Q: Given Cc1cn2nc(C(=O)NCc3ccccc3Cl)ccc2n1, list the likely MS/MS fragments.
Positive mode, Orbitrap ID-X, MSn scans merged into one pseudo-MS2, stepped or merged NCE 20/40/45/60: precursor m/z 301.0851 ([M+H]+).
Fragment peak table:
- > 30 %: 125.0149	134.0711	301.0851
- 5–30 %: 56.0493	63.0228	89.0384	90.0463	98.9995
- ≤ 5 %: 65.0385	72.9838
